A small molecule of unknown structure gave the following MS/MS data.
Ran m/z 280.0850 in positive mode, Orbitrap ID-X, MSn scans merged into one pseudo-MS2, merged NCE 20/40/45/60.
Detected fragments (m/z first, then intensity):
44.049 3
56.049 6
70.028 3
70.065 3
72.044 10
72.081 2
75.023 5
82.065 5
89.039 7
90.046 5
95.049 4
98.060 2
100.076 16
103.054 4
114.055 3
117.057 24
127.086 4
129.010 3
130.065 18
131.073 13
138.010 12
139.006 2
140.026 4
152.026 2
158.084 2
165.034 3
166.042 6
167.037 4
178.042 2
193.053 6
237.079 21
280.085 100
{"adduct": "[M+H]+", "fragments": "237.079 C12H14ClN2O+, 117.057 C8H7N+, 100.076 C5H10NO+", "formula": "C13H14ClN3O2", "name": "Imepitoin", "smiles": "c1cc(N2CC(N3CCOCC3)=NC2=O)ccc1Cl"}
